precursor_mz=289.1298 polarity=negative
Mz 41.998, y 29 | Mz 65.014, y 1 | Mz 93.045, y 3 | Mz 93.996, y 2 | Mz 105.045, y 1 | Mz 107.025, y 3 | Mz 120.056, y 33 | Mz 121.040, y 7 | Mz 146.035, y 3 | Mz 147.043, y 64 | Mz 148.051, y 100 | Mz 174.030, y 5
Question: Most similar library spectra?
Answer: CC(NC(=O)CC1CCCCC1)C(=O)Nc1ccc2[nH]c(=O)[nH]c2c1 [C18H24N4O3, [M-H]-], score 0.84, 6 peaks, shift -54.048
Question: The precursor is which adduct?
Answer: [M-H]-
Question: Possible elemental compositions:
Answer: C8H19N8O2P (+0.8 ppm), C9H18F4N4O2 (+1.7 ppm), C13H22O7 (+1.8 ppm), C14H18N4O3 (-2.8 ppm); 10 CHNOPSFCl formulas within 5 ppm
Question: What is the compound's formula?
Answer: C14H18N4O3
Question: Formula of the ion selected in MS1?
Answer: C14H17N4O3-
Question: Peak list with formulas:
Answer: 174.030 C8H4N3O2-; 148.051 C7H6N3O-; 147.043 C7H5N3O-; 120.056 C6H6N3-; 41.998 CNO-
Question: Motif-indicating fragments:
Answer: 41.998 = cyanate
Question: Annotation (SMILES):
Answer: O=C(CN1CCCC1CO)Nc1ccc2[nH]c(=O)[nH]c2c1
Question: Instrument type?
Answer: Orbitrap ID-X
Question: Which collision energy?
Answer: NCE 60
